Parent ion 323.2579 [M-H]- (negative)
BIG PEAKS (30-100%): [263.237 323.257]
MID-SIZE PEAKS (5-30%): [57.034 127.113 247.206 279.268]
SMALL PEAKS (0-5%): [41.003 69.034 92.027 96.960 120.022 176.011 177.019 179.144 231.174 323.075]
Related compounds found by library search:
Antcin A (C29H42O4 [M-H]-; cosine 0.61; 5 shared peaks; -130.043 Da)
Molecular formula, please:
C20H36O3
Label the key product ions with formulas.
279.268 C19H35O-, 263.237 C18H31O-, 247.206 C17H27O-, 127.113 C8H15O-, 57.034 C3H5O-, 41.003 C2HO-
Is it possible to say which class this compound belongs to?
Lipids and lipid-like molecules > Prenol lipids > Diterpenoids
In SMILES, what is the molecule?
CC(CCC1C(C)(O)CCC2C(C)(C)CCCC21C)CC(=O)O
Name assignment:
Labdanolic acid
Instrument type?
Orbitrap ID-X, MSn scans merged into one pseudo-MS2
Energy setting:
stepped or merged NCE 20/40/60
